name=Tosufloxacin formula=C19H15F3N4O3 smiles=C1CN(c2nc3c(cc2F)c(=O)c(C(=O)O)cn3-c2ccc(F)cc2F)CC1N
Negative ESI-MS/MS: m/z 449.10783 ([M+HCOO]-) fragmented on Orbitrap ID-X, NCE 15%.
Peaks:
#Ion m/z|Height
44.99771|100
403.10165|6
359.11166|5
339.10559|3
255.03641|2
